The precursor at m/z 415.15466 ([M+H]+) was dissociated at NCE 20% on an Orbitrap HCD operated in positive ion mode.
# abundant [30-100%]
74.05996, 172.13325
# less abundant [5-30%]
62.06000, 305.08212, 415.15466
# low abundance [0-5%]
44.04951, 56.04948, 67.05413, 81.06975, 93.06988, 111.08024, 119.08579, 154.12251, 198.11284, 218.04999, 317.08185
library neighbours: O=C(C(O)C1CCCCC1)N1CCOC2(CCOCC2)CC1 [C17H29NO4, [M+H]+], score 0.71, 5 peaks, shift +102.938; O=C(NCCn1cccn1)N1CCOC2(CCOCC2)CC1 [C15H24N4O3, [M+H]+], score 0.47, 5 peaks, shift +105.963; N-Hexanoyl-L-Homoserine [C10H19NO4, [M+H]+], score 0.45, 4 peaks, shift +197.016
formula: C20H28Cl2N2O3
fragments: 317.08185 C14H19Cl2N2O2+, 305.08212 C13H19Cl2N2O2+, 172.13325 C9H18NO2+, 74.05996 C3H8NO+, 56.04948 C3H6N+
smiles: CC(C)(CNC(=O)N1CCOC2(CCOCC2)CC1)c1ccc(Cl)c(Cl)c1
